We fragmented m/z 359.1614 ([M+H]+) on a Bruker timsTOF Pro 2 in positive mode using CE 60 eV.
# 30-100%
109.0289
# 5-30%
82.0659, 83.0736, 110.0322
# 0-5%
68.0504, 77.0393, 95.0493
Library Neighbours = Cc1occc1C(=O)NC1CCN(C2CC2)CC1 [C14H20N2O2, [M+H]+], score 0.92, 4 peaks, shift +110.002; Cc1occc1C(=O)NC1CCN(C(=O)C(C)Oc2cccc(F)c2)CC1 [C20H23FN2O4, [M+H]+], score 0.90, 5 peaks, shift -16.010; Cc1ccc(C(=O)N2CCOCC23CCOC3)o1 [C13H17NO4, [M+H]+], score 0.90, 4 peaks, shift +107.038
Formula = C19H22N2O5
Precursor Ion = C19H23N2O5+
Fragments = 109.0289 C6H5O2+, 83.0736 C5H9N+, 82.0659 C5H8N+
Smiles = Cc1occc1C(=O)NC1CCN(C(=O)COc2ccccc2O)CC1
